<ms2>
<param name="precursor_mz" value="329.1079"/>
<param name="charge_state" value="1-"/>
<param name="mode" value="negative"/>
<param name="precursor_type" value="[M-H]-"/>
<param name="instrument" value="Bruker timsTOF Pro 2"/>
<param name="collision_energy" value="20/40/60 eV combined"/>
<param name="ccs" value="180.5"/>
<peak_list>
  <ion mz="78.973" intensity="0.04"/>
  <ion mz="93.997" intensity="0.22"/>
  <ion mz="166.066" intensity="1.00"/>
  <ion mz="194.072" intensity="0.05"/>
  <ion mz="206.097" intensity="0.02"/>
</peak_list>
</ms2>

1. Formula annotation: C16H18N4O2S
2. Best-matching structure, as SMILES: CC(C)(NS(C)(=O)=O)c1cn(-c2cccc3ccccc23)nn1
